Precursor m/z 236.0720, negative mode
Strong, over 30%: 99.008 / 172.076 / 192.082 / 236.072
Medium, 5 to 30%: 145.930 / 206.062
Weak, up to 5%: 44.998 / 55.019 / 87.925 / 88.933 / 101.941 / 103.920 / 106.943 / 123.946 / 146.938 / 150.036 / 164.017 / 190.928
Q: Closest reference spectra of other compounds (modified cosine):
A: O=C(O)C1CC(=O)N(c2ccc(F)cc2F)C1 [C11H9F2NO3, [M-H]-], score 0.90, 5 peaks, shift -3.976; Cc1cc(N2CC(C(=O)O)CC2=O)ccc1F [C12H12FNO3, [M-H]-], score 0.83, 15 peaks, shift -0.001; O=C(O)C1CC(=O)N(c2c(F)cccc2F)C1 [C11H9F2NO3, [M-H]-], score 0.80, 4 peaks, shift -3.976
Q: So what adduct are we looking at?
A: [M-H]-
Q: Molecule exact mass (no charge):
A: 237.0801
Q: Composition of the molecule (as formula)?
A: C12H12FNO3
Q: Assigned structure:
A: Cc1ccc(N2CC(C(=O)O)CC2=O)c(F)c1
Q: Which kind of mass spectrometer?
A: Orbitrap ID-X
Q: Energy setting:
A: NCE 20
